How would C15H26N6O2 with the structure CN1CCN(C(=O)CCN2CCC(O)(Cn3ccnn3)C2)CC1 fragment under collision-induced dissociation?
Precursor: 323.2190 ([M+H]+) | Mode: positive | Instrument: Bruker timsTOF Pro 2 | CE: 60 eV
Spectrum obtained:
70.0652 99
82.0657 218
84.0446 120
94.0653 71
95.0732 83
96.0810 999
98.0603 268
112.0761 452
